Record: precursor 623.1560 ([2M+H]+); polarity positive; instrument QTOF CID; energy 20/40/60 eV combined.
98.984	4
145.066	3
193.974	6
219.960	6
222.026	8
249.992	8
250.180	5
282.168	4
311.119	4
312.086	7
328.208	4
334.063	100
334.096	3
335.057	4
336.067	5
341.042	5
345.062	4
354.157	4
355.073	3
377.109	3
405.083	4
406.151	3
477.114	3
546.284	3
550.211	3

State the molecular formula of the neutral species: C13H14FN3O3S. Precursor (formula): C26H29F2N6O6S2+. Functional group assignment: aniline nitrogen; sulfonamide; benzene ring; pyrazole; aryl fluoride. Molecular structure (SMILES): O=S(=O)(Nc1cc(F)ccc1OCC1CC1)c1cn[nH]c1. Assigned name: N-[2-(cyclopropylmethoxy)-5-fluorophenyl]-1H-pyrazole-4-sulfonamide.
